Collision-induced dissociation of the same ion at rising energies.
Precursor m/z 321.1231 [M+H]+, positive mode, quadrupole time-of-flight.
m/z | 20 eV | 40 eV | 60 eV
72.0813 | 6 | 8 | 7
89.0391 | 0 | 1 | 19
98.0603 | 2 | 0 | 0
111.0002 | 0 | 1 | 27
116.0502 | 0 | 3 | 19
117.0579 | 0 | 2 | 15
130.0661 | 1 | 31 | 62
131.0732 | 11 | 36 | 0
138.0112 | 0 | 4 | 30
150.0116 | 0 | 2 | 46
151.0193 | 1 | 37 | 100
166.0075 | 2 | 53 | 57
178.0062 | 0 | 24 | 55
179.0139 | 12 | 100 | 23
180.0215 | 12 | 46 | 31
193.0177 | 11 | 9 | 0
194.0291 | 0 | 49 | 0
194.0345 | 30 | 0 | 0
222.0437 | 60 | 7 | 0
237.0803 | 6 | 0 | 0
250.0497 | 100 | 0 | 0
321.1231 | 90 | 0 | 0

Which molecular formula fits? C14H17ClN6O
Propose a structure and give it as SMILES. Cn1nnc(CNc2ccc(Cl)cc2C(=O)N2CCCC2)n1
